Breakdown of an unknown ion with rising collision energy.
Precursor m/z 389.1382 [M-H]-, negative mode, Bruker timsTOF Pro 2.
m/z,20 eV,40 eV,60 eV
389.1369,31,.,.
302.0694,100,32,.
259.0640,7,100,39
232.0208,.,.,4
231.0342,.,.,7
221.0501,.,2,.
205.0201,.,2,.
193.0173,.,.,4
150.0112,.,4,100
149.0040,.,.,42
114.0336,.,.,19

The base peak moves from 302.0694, C15H13ClN3O2-, at the lowest energy to 150.0112, C8H5ClN-, at the highest.
Identify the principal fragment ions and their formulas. 302.0694 C15H13ClN3O2-; 259.0640 C14H12ClN2O-; 150.0112 C8H5ClN-; 149.0040 C8H4ClN-; 114.0336 C8H4N-
Which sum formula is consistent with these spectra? C19H23ClN4O3
Top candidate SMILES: O=C(NC1CCN(C(=O)c2cc3ccc(Cl)cc3[nH]2)CC1)N1CCOCC1
